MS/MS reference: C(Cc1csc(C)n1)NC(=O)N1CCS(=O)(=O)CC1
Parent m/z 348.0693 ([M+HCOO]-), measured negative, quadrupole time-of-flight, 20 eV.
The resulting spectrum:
peaks <- data.frame(mz_values = c(134.028, 167.027, 210.071, 302.063),
  intensity_values = c(68, 4, 9, 100))
